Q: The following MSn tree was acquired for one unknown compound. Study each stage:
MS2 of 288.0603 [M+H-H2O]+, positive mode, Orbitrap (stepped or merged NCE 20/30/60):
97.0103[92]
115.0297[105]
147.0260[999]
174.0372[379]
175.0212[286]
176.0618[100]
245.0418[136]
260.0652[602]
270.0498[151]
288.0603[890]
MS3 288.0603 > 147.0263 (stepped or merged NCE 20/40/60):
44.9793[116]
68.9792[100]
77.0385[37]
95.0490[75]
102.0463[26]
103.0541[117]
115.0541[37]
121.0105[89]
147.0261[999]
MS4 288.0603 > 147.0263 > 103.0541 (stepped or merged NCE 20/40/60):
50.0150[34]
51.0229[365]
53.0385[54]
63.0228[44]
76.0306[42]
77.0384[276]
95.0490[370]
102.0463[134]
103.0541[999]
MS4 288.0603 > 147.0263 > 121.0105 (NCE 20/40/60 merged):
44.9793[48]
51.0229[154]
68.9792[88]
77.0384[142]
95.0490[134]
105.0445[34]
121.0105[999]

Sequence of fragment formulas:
C14H11FN3OS+ -(C5H4FN3O)-> C9H7S+ -(CS)-> C8H7+
C14H11FN3OS+ -(C5H4FN3O)-> C9H7S+ -(C2H2)-> C7H5S+
MolecularFormula: C14H12FN3O2S
Deduced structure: OC(CNc1ncc(F)cn1)(c1ccoc1)c1cccs1
Common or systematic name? 2-[(5-fluoropyrimidin-2-yl)amino]-1-(furan-3-yl)-1-(thiophen-2-yl)ethan-1-ol
